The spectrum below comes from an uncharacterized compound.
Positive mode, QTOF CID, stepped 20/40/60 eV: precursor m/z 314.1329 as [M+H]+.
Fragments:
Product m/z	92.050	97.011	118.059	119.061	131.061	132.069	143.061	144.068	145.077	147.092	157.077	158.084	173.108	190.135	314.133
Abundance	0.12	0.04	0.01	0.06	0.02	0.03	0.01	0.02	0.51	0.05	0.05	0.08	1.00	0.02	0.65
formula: C17H19N3OS
groups: amide; benzene ring; thiophene; imidazole
smiles: CCn1c(C(C)NC(=O)Cc2cccs2)nc2ccccc21
name: N-[1-(1-ethyl-1H-1,3-benzodiazol-2-yl)ethyl]-2-(thiophen-2-yl)acetamide
